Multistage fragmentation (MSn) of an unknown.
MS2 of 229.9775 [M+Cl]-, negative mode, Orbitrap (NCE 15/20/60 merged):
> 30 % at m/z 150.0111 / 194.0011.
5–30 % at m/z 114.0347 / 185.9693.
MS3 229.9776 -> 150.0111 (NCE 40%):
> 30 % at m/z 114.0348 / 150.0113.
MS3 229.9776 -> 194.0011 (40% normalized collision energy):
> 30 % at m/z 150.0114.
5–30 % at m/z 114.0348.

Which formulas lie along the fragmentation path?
C9H6Cl2NO2- -(CHClO2)-> C8H5ClN-
C9H6Cl2NO2- -(ClH)-> C9H5ClNO2-
{"formula": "C9H6ClNO2", "class": "Indoles and derivatives", "smiles": "O=C(O)c1cc2cc(Cl)ccc2[nH]1", "name": "5-Chloroindole-2-carboxylic acid"}
